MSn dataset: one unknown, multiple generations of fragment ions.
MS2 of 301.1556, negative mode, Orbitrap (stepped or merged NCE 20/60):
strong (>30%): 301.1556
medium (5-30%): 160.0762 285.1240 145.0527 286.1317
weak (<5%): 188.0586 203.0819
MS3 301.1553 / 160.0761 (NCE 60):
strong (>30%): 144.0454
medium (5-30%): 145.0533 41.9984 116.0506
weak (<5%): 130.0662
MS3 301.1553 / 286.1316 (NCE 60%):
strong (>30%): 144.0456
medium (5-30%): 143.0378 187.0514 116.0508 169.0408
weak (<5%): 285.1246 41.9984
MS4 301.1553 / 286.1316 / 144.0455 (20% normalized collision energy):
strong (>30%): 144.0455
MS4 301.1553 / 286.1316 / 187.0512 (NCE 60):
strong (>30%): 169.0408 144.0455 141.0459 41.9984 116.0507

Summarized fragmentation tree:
C17H21N2O3-, minus C7H11NO2 gives C10H10NO-
C17H21N2O3-, minus CH3 gives C16H18N2O3-, minus C7H12NO2 gives C9H6NO-
C17H21N2O3-, minus CH3 gives C16H18N2O3-, minus C6H11O gives C10H7N2O2-
adduct	[M-H]-
formula	C17H22N2O3
smiles	CC1(C)C(=O)Nc2ccc(C(=O)NC3CCC(O)CC3)cc21
